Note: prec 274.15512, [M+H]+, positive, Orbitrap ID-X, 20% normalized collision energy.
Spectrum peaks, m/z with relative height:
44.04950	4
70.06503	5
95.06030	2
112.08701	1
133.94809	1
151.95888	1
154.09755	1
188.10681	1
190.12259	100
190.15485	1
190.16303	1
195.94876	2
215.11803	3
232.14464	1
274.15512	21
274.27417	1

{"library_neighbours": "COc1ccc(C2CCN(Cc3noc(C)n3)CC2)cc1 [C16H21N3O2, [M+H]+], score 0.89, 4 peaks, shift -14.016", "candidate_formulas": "C15H19N3O2 (+0.4 ppm), C7H21ClFN7O (-0.6 ppm), C12H23ClF3N (+2.7 ppm), C12H20FN3O3 (-3.8 ppm); 7 CHNOPSFCl formulas within 5 ppm", "formula": "C15H19N3O2", "name": "4-{1-[(5-methyl-1,2,4-oxadiazol-3-yl)methyl]piperidin-4-yl}phenol", "smiles": "o1nc(CN2CCC(c3ccc(O)cc3)CC2)nc1C"}
